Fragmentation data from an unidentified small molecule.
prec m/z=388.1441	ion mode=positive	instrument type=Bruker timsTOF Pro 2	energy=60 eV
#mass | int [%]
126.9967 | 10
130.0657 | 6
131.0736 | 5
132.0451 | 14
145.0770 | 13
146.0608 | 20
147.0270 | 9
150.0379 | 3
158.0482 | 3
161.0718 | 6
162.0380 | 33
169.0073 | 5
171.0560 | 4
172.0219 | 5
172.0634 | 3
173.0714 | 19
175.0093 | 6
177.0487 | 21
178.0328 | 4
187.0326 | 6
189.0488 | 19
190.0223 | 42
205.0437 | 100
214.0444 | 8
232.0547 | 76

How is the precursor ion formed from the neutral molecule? [M+H]+
Molecular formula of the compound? C18H21N5O3S
Resolved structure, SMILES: CC(=O)Nc1nc(C(=O)Nc2cccc(CN3CCCC3C(N)=O)c2)cs1
Any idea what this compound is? N-{3-[(2-carbamoylpyrrolidin-1-yl)methyl]phenyl}-2-acetamido-1,3-thiazole-4-carboxamide
